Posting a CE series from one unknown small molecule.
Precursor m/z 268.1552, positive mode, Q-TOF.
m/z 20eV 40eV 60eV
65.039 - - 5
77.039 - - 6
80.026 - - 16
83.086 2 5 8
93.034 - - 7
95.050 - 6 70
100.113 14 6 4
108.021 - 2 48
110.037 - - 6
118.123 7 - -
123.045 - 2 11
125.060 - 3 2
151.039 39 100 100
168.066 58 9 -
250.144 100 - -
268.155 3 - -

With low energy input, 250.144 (C14H20NO3+) is the prominent product ion; with high energy input, 151.039 (C8H7O3+) is.
ADDUCT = [M+H]+
FRAGMENTS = 250.144 C14H20NO3+, 168.066 C8H10NO3+, 151.039 C8H7O3+, 123.045 C7H7O2+, 108.021 C6H4O2+, 100.113 C6H14N+, 95.050 C6H7O+, 80.026 C5H4O+
FORMULA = C14H21NO4
SMILES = COc1ccc(C(=O)NC(C)(C)C(C)(C)O)c(O)c1
